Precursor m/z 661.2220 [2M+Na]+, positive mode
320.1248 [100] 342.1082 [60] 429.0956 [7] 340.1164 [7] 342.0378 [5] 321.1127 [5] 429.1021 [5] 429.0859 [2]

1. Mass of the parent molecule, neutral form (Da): 319.1168
2. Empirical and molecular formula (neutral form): C15H17N3O5
3. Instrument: Bruker timsTOF Pro 2
4. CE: 20 eV
5. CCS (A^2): 235.8
